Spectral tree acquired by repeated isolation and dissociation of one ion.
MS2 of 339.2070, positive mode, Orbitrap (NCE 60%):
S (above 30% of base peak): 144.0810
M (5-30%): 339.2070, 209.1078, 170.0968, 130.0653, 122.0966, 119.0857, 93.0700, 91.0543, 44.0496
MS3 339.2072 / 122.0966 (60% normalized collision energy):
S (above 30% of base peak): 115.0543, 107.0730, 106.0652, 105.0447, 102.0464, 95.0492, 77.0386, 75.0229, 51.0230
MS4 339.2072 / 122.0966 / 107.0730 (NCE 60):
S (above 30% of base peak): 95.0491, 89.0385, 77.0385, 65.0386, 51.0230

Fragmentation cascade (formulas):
C21H27N2O2+, minus C13H15NO2 gives C8H12N+, minus CH3 gives C7H9N+
Adduct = [M+H]+
Formula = C21H26N2O2
Smiles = CCC1CC2CN3CCc4c([nH]c5ccccc45)C(C(=O)OC)(C2)C13
Name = Coronaridine
